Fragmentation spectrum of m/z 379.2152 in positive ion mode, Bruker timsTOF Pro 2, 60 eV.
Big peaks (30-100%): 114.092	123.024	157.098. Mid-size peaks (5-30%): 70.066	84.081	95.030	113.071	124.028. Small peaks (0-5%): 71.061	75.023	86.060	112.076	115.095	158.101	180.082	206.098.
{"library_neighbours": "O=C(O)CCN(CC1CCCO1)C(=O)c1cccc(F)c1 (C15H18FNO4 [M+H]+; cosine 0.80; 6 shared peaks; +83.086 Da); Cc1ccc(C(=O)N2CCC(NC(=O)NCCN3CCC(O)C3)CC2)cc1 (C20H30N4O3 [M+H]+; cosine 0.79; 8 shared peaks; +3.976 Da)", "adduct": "[M+H]+", "formula": "C19H27FN4O3", "fragments": "157.098 C7H13N2O2+, 123.024 C7H4FO+, 114.092 C6H12NO+, 95.030 C6H4F+, 70.066 C4H8N+", "name": "4-(4-fluorobenzoyl)-N-[2-(morpholin-4-yl)ethyl]-1,4-diazepane-1-carboxamide", "smiles": "O=C(NCCN1CCOCC1)N1CCCN(C(=O)c2ccc(F)cc2)CC1"}
